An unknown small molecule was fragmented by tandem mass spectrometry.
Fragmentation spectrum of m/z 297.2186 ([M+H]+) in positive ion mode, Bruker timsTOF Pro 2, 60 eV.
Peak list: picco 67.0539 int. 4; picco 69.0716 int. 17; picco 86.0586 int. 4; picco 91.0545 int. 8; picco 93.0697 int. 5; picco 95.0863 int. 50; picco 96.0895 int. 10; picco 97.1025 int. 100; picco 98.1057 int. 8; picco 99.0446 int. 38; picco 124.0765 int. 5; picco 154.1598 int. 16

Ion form [M+H]+; neutral M computed as 297.2186 - 1.0073 = 296.2113.
The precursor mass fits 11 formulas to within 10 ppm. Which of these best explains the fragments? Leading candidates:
C14H25FN6 -3.9 ppm, 77%
C16H28N2O3 +4.5 ppm, 93%
C21H28O -9.1 ppm, 69%
The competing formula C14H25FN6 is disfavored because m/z 99.0446, explained by C16H28N2O3 as C5H7O2+, is not a subformula ion of it.
Most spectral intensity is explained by C16H28N2O3; it sits at +4.5 ppm with RDBE 4.
Going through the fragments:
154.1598 C10H20N+, loss of C6H9NO3
99.0446 C5H7O2+, loss of C11H22N2O
97.1025 C7H13+, loss of C9H16N2O3
95.0863 C7H11+, loss of C9H18N2O3
69.0716 C5H9+, loss of C11H20N2O3
Interpreted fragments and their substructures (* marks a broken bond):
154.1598 *N(CC1CCCCC1)C1CC1
99.0446 *CC1COCCO1
97.1025 *CC1CCCCC1
95.0863 *CC1CCCCC1
Output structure O=C(NCC1COCCO1)N(CC1CCCCC1)C1CC1, formula C16H28N2O3.
